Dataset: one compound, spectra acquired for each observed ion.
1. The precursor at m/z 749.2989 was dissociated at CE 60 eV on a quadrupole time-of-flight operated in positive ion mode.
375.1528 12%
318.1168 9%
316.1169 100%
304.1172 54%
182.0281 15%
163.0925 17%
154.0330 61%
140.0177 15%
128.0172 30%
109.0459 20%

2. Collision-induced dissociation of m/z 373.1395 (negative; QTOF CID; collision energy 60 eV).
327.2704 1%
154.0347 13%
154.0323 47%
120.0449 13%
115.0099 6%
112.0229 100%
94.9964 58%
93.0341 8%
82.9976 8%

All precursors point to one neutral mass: 374.1458 from 749.2989 as [2M+H]+; 374.1468 from 373.1395 as [M-H]-.
MolecularFormula: C20H23FN2O2S. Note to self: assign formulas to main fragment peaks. from the [2M+H]+ precursor, 316.1169 C18H19FNOS+. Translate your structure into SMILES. CC(=O)NCc1ccc(C(=O)NCC2(c3ccc(F)cc3)CCCC2)s1.
